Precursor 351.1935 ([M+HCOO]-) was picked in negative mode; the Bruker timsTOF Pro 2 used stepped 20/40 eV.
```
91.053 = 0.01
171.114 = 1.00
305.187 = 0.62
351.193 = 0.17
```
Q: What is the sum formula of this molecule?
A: C17H26N2O3
Q: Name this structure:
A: 3-[(2S)-1-hydroxy-3-phenylpropan-2-yl]-1-[1-(oxan-4-yl)ethyl]urea
Q: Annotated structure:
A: O1CCC(C(C)NC(=O)NC(CO)Cc2ccccc2)CC1
